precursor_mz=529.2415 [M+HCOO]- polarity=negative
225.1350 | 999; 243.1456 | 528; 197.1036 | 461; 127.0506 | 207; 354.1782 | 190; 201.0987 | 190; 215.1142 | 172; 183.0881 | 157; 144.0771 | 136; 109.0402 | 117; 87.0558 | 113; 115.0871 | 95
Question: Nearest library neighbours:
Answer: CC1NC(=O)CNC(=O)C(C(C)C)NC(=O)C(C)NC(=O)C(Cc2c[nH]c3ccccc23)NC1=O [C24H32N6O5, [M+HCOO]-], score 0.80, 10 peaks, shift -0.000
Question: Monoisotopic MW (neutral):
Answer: 484.2434
Question: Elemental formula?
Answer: C24H32N6O5
Question: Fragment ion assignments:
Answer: 354.1782 C15H24N5O5-
Question: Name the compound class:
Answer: Organic acids and derivatives > Carboxylic acids and derivatives
Question: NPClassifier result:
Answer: Amino acids and Peptides; Oligopeptides; Cyclic peptides
Question: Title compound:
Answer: Segetalin b
Question: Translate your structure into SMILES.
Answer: CC1NC(=O)C(Cc2c[nH]c3ccccc23)NC(=O)C(C)NC(=O)C(C(C)C)NC(=O)CNC1=O
Question: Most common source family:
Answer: Caryophyllaceae
Question: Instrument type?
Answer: Orbitrap ID-X
Question: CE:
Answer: NCE 60
